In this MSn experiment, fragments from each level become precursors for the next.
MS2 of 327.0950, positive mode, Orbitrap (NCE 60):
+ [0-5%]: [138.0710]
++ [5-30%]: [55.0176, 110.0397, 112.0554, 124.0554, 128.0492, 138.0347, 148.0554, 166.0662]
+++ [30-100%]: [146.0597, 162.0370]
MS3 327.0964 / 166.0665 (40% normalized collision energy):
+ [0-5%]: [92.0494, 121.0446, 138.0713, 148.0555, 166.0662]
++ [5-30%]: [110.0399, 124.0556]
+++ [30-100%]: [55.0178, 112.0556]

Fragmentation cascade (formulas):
C18H16FN2OS+, minus C9H7NS gives C9H9FNO+
How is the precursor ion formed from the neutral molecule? [M+H]+. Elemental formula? C18H15FN2OS. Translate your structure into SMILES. O=C(CCSc1ccc2ccccc2n1)Nc1ccc(F)cc1.
